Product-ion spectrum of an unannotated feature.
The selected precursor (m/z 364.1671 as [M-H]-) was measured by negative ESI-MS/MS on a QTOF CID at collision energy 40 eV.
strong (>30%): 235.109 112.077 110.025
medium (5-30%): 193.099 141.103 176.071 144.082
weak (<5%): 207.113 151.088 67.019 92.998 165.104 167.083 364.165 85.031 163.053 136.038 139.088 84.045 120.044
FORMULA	C21H23N3O3
NAME	N-[1-(furan-2-carbonyl)piperidin-4-yl]-3-(1H-indol-3-yl)propanamide
SMILES	c1[nH]c2ccccc2c1CCC(=O)NC1CCN(C(=O)c2ccco2)CC1
